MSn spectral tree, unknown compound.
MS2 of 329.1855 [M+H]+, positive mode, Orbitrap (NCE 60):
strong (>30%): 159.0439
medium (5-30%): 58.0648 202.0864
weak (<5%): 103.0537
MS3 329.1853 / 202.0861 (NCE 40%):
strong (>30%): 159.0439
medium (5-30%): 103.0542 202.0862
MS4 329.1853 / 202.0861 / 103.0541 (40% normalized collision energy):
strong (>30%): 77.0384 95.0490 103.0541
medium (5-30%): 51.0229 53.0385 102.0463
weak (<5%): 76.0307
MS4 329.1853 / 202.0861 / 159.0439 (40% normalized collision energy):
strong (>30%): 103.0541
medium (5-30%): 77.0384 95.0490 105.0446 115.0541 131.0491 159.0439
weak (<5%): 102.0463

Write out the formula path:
C19H25N2O3+, minus C7H13NO gives C12H12NO2+, minus C4H5NO2 gives C8H7+
C19H25N2O3+, minus C7H13NO gives C12H12NO2+, minus C2H5N gives C10H7O2+
What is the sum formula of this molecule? C19H24N2O3
Structure, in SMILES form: CCN1CCC2(CC1)OCCN2C(=O)c1oc2ccccc2c1C
